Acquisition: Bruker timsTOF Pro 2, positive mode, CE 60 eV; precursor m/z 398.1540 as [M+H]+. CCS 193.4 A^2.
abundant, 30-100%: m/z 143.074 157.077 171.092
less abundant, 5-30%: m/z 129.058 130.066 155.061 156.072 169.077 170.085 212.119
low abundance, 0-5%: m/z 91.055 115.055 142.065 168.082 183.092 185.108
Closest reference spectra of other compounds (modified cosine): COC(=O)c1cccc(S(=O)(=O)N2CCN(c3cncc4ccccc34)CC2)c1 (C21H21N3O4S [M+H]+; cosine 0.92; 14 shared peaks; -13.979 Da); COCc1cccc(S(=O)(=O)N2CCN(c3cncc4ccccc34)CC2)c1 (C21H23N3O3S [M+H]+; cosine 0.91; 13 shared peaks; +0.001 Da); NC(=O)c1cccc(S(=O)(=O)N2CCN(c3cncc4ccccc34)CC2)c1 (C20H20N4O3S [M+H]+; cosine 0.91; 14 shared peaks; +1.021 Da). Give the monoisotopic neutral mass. 397.1460. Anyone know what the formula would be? C21H23N3O3S. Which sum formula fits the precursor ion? C21H24N3O3S+. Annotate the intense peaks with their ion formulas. 212.119 C13H14N3+, 171.092 C11H11N2+, 157.077 C10H9N2+. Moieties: methoxy, sulfonamide, benzene ring, pyridine, piperazine. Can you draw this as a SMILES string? COc1ccc(C)cc1S(=O)(=O)N1CCN(c2cncc3ccccc23)CC1.
